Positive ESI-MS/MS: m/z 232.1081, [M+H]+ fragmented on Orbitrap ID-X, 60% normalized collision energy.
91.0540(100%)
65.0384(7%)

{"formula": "C12H13N3O2", "diagnostic_ions": "91.0540 = benzyl/tropylium", "class": "Benzene and substituted derivatives", "smiles": "c1(CNNC(=O)c2cc(C)on2)ccccc1", "name": "isocarboxazid"}
